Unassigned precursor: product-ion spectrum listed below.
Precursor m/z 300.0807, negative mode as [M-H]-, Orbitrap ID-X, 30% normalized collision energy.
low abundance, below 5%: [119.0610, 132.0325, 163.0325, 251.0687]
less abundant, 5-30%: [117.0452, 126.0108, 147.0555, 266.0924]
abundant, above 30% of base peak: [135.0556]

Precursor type [M-H]-; M(neutral) = 300.0807 + 1.0073 = 301.0880 Da.
23 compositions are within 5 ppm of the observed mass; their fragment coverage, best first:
C15H15N3O2S -1.7 ppm, 94%
C8H12FN9OS +3.4 ppm, 86%
C12H13F2N3O4 +1.9 ppm, 81%
C10H15F4N3OS +2.6 ppm, 65%
C7H17ClFN7OS -2.7 ppm, 31%
We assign C15H15N3O2S, which fits the MS/MS peaks best (-1.7 ppm; RDBE = 10).
Peak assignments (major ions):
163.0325 C8H7N2S-, loss of C7H7NO2
135.0556 C7H7N2O-, loss of C8H7NOS
117.0452 C7H5N2-, loss of C8H9NO2S
Assign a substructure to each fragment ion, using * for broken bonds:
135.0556 *NNC(=O)c1ccccc1
The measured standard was 2-benzoyl-N-(2-methoxyphenyl)hydrazinecarbothioamide (C15H15N3O2S), SMILES COc1ccccc1NC(=S)NNC(=O)c1ccccc1.
